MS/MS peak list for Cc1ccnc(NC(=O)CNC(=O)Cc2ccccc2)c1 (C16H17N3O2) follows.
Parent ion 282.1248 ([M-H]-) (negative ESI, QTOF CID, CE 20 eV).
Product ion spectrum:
107.061:8 164.083:100 174.054:6 282.122:3
Collision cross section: 174.3
